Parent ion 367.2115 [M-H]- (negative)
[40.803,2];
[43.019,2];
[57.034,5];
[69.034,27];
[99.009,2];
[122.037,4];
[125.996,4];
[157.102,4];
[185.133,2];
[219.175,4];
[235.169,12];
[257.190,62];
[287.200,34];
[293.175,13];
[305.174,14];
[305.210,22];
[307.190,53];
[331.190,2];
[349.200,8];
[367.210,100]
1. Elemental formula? C20H32O6
2. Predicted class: Lipids and lipid-like molecules > Prenol lipids > Diterpenoids
3. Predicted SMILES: C=C1CCC2C(C)(CO)C(O)CCC2(C)C1CC=C(C(=O)O)C(O)CO
4. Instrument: Orbitrap ID-X, MSn scans merged into one pseudo-MS2
5. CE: merged NCE 20/30/40/45/60
